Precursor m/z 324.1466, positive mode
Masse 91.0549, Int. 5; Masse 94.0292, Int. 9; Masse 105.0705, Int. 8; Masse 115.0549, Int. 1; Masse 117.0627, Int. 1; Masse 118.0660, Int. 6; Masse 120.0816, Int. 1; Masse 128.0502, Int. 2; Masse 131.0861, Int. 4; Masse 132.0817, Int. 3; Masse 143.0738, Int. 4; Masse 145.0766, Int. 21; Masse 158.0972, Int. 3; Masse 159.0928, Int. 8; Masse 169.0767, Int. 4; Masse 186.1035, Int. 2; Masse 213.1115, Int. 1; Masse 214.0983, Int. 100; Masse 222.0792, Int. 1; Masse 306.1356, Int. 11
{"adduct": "[M+H]+", "formula": "C17H17N5O2", "neutral_losses": "H2O (water) to 306.1356", "name": "2-(2,4-dimethylphenyl)-N-(3-hydroxypyridin-2-yl)-5-methyl-2H-1,2,3-triazole-4-carboxamide", "smiles": "Cc1ccc(-n2nc(C)c(C(=O)Nc3ncccc3O)n2)c(C)c1", "instrument": "Bruker timsTOF Pro 2", "collision_energy": "40 eV", "ccs": "183.0"}
